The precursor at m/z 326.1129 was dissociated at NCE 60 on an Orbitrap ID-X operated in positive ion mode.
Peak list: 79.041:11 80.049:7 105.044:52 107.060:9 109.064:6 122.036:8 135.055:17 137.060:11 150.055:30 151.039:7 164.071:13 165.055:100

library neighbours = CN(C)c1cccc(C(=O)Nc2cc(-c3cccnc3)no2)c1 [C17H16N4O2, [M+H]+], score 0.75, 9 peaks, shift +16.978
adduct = [M+H]+
neutral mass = 325.1063
formula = C17H15N3O4
fragments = 165.055 C9H9O3+, 164.071 C9H10NO2+, 151.039 C8H7O3+, 150.055 C8H8NO2+, 137.060 C8H9O2+, 109.064 C7H9O+, 80.049 C5H6N+, 79.041 C5H5N+
smiles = COc1ccc(C(=O)Nc2cc(-c3cccnc3)no2)c(OC)c1
name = 2,4-DIMETHOXY-N-[3-(PYRIDIN-3-YL)-1,2-OXAZOL-5-YL]BENZAMIDE
